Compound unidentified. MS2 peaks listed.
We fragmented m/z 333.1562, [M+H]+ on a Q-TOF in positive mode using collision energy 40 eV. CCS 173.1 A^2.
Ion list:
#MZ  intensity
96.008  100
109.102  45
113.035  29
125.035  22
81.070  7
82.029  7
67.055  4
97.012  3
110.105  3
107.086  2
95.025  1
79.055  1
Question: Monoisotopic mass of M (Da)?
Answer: 332.1485
Question: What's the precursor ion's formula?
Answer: C16H21N4O4+
Question: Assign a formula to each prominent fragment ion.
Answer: 125.035 C5H5N2O2+; 113.035 C4H5N2O2+; 109.102 C8H13+; 96.008 C4H2NO2+; 81.070 C6H9+
Question: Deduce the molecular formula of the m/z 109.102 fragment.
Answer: C8H13+
Question: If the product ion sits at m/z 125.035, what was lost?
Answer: C11H16N2O2
Question: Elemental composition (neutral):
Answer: C16H20N4O4
Question: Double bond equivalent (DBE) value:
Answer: 9
Question: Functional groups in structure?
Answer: amide
Question: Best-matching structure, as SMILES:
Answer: O=C(NCC1CCC(CNC(=O)c2ccon2)CC1)c1ccon1
